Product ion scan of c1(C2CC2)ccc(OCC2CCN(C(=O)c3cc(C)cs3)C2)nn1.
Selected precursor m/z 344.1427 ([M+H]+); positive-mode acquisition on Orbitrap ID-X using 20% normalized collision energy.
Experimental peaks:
Big peaks, >30%: 125.0055 [C6H5OS+], 208.0790 [C11H14NOS+]
Mid-size peaks, 5-30%: 246.1237 [C13H16N3O2+], 344.1422 [C18H22N3O2S+]
Small peaks, <5%: 202.1338 [C12H16N3+]
